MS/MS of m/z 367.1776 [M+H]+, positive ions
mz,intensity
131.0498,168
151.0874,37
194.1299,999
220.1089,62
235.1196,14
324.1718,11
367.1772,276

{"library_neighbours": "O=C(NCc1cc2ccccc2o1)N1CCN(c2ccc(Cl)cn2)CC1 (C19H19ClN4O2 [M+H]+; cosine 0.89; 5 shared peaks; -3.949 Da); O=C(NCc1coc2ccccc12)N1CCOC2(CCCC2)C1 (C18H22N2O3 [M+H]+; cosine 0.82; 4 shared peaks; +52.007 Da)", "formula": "C20H22N4O3", "fragments": "220.1089 C11H14N3O2+, 194.1299 C10H16N3O+, 151.0874 C8H11N2O+, 131.0498 C9H7O+", "groups": "methoxy, urea, benzene ring, pyridine, piperazine, furan", "smiles": "COc1ccnc(N2CCN(C(=O)NCc3cc4ccccc4o3)CC2)c1", "name": "N-[(1-benzofuran-2-yl)methyl]-4-(4-methoxypyridin-2-yl)piperazine-1-carboxamide", "instrument": "Bruker timsTOF Pro 2", "collision_energy": "20 eV", "ccs": "174.4"}
